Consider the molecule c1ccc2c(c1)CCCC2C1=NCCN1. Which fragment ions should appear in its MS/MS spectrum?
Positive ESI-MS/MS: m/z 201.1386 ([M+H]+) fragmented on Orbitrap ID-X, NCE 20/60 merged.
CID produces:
44.0493 [6] 71.0601 [21] 91.0539 [15] 116.0618 [2] 129.0696 [4] 131.0853 [41] 201.1388 [100]
